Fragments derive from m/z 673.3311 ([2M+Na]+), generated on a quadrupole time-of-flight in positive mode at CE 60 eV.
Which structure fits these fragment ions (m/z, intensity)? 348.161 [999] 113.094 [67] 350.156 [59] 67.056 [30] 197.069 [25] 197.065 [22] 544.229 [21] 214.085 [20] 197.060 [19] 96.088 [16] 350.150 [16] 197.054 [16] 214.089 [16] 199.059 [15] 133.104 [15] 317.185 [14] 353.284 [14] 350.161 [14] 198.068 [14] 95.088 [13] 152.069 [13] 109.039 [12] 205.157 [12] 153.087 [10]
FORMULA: C17H27NO3S
FRAGMENTS: 348.161 C17H27NNaO3S+; 113.094 C7H13O+
SMILES: CC(NS(=O)(=O)c1ccc(C(C)(C)C)cc1)C1CCOCC1
